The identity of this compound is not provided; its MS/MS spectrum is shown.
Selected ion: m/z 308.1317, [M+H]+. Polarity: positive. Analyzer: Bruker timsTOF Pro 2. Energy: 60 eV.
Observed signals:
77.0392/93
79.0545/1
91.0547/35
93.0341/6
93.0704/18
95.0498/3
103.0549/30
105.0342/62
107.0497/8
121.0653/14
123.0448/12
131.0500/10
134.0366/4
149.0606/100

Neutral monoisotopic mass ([M+H]+): 308.1317 - 1.0073 = 307.1244 Da
Mass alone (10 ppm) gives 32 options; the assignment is C16H21NO3S, error +0.7 ppm, RDBE 7.
Subformula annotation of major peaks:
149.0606 C9H9O2+, loss of C7H13NOS
121.0653 C8H9O+, loss of C8H13NO2S
105.0342 C7H5O+, loss of C9H17NO2S
103.0549 C8H7+, loss of C8H15NO3S
93.0704 C7H9+, loss of C9H13NO3S
91.0547 C7H7+, loss of C9H15NO3S; benzyl/tropylium
77.0392 C6H5+, loss of C10H17NO3S; phenyl
The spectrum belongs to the C16H21NO3S compound c1cc(CSCC(=O)NC2CCCC2)c2c(c1)OCCO2.
